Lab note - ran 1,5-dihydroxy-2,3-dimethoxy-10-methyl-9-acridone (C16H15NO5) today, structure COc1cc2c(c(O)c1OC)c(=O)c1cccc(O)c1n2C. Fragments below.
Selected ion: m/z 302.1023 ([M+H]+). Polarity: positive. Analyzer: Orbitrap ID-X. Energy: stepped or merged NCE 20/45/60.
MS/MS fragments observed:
198.0550   3; 226.0501   8 (C13H8NO3+); 240.0656   3 (C14H10NO3+); 241.0736   4 (C14H11NO3+); 244.0606   13 (C13H10NO4+); 258.0762   3 (C14H12NO4+); 268.0606   4 (C15H10NO4+); 269.0684   20 (C15H11NO4+); 270.0398   7; 272.0556   59 (C14H10NO5+); 287.0794   4 (C15H13NO5+); 302.1027   100 (C16H16NO5+)
